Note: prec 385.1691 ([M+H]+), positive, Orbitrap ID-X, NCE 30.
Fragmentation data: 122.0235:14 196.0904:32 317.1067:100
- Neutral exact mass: 384.1620
- Candidate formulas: C20H24N4O2S (-0.5 ppm), C28H20N2 (-2.1 ppm), C16H27ClF2N2O4 (-2.4 ppm); 46 CHNOPSFCl formulas within 5 ppm
- Which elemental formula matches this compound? C20H24N4O2S
- Note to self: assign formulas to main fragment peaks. 317.1067 C15H17N4O2S+; 196.0904 C9H14N3S+; 122.0235 C6H4NO2+
- Give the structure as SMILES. O=C(c1ccc(OC2CCCC2)nc1)N1CC2CN(c3nccs3)CC2C1
